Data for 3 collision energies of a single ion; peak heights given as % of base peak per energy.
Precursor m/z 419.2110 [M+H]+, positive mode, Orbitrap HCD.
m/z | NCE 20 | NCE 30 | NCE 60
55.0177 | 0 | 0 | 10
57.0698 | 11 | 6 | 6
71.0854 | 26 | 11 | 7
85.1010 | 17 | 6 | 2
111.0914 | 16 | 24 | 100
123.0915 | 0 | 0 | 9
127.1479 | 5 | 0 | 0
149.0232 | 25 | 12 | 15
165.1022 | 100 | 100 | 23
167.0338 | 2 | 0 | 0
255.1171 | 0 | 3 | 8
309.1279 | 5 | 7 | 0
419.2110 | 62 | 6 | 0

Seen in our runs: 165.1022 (C9H13N2O+) tops the low-energy scan, 111.0914 (C6H11N2+) tops the high-energy scan.
Fragmentation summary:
165.1022 C9H13N2O+, 111.0914 C6H11N2+
Molecular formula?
C21H30N4O3S
Output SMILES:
Cc1ccc(S(=O)(=O)N2CCN(C(=O)CCn3nc(C)c(C)c3C)CC2)cc1C
What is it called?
1-[(3,4-dimethylphenyl)sulfonyl]-4-[3-(3,4,5-trimethyl-1H-pyrazol-1-yl)propanoyl]piperazine
